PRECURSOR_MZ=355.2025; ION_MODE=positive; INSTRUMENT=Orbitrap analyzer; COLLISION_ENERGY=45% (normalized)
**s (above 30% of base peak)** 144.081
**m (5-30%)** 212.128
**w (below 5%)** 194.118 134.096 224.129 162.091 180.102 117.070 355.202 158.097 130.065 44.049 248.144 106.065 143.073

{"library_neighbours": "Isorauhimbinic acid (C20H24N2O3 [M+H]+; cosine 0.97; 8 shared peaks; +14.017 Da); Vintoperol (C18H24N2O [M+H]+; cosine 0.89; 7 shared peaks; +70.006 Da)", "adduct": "[M+H]+", "neutral_mass": "354.1943", "candidate_formulas": "C19H31O4P (-2.2 ppm), C21H26N2O3 (+2.5 ppm), C11H27FN8O2S (-2.7 ppm), C15H28F2N2O5 (-4.0 ppm), C13H30N4O5S (+4.3 ppm); 23 CHNOPSFCl formulas within 5 ppm", "formula": "C21H26N2O3", "rdbe": "10", "np_class": "Alkaloids > Tryptophan alkaloids > Yohimbine-like alkaloids", "groups": "ester; alcohol; methoxy; tertiary amine; benzene ring; indole; piperidine", "smiles": "COC(=O)C1C(O)CCC2CN3CCc4c([nH]c5ccccc45)C3CC21"}
